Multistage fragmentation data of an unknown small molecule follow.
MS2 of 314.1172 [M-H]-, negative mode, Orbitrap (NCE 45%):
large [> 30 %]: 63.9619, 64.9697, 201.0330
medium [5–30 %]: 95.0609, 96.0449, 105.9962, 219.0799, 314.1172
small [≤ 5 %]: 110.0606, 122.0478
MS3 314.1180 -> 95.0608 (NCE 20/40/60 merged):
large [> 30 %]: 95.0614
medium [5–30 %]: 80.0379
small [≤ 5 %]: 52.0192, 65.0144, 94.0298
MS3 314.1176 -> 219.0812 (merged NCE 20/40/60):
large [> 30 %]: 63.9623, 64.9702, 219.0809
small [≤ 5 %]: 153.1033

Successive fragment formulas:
C13H20N3O4S- -(C8H13NO4S)-> C5H7N2-
C13H20N3O4S- -(C5H5NO)-> C8H15N2O3S-
- Neutral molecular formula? C13H21N3O4S
- Inferred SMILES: Cc1noc(C)c1S(=O)(=O)NC1CN(C2CCOCC2)C1
